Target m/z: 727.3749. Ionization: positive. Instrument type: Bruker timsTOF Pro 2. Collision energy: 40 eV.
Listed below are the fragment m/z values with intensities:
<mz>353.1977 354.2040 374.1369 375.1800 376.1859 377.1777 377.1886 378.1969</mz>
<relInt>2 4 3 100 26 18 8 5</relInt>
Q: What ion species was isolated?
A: [2M+Na]+
Q: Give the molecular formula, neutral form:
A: C19H29ClN2O2
